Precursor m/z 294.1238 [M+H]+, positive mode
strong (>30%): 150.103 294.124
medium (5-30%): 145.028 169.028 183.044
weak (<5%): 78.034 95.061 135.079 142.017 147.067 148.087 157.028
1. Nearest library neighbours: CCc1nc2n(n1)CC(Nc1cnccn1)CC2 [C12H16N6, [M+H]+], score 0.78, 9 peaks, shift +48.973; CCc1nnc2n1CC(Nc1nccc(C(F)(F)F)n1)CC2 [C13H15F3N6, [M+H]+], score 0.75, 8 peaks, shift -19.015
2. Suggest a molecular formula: C12H16ClN7
3. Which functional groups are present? pyrimidine, aryl chloride
4. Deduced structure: CCc1nc2n(n1)CC(Nc1ncnc(N)c1Cl)CC2
5. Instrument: Bruker timsTOF Pro 2
6. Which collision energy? 20/40/60 eV combined
7. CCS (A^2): 169.7
